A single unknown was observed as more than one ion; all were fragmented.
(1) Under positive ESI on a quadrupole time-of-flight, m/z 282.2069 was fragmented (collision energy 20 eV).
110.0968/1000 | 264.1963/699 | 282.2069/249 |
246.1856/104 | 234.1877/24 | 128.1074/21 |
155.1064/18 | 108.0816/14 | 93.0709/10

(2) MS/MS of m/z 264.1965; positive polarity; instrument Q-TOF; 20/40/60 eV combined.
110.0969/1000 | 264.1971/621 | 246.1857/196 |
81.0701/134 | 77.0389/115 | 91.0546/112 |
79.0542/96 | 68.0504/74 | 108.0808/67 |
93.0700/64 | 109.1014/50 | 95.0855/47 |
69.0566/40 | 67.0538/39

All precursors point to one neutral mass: 281.1996 from 282.2069 as [M+H]+, 281.1998 from 264.1965 as [M+H-H2O]+.
formula: C16H27NO3
fragments: from the [M+H-H2O]+ precursor, 246.1857 C16H24NO+; 110.0969 C7H12N+; 91.0546 C7H7+; 81.0701 C6H9+; 77.0389 C6H5+
smiles: O=C(CCCC1CCOCC1)N1CCC(O)(C2CC2)C1
